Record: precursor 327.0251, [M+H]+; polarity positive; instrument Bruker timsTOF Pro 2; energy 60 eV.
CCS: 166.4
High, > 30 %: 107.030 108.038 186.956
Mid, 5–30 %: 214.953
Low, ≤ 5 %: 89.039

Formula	C12H12BrFN4O
Smiles	c1c(CNC(=O)c2cc(F)cc(Br)c2C)nnn1C
